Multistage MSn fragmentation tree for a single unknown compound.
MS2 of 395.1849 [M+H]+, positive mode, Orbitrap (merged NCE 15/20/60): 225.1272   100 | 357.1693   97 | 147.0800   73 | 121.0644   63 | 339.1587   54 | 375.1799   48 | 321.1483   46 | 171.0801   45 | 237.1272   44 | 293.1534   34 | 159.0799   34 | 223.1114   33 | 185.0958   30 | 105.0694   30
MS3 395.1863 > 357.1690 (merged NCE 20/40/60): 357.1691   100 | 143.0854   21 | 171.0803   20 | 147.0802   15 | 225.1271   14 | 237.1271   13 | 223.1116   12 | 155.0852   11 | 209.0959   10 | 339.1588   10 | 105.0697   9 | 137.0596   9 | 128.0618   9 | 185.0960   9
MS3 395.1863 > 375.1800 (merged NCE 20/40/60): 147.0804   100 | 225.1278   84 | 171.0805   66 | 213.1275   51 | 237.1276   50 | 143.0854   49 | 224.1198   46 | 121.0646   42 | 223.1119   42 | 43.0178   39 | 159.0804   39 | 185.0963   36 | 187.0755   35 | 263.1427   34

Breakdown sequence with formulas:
C21H28FO6+ -(FH3O)-> C21H25O5+
C21H28FO6+ -(FH)-> C21H27O6+
Formula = C21H27FO6
Smiles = CC12C=CC(=O)C=C1CCC1C3CC(O)C(O)(C(=O)CO)C3(C)CC(O)C12F
Name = triamcinolone
